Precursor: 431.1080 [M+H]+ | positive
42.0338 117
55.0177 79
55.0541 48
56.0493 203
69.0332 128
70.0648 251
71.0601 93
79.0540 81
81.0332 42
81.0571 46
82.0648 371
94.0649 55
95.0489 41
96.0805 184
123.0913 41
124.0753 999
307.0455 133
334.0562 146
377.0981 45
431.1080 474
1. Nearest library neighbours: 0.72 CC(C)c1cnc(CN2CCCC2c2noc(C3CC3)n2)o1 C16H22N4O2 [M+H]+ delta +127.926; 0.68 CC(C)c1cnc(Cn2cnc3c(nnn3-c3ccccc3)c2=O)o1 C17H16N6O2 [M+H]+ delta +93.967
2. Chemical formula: C21H17ClF2N4O2
3. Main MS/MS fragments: 124.0753 C7H10NO+; 82.0648 C5H8N+; 70.0648 C4H8N+
4. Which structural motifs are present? amide; phenol; benzene ring; piperazine; pyrimidine; aryl fluoride; aryl chloride
5. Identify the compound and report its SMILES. C=CC(=O)N1CCN(c2ncnc3c(F)c(-c4c(O)cccc4F)c(Cl)cc23)CC1
6. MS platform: Orbitrap ID-X
7. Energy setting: stepped or merged NCE 20/45/60
